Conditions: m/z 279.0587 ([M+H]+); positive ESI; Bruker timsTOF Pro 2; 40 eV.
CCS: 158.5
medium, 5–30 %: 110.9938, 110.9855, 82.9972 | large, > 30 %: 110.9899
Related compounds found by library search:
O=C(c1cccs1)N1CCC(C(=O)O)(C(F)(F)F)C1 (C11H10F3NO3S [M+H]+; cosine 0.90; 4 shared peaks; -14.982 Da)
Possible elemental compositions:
C14H12FO3P (+2.2 ppm), C13H11FN2O2S (-4.0 ppm), C5H13ClF2N6OS (-5.0 ppm), C13H8F6 (-5.7 ppm), C11H16FO3PS (-9.9 ppm); 47 CHNOPSFCl formulas within 10 ppm
Chemical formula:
C13H11FN2O2S
Propose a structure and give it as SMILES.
c1(C(=O)NC(C(N)=O)c2ccc(F)cc2)ccsc1
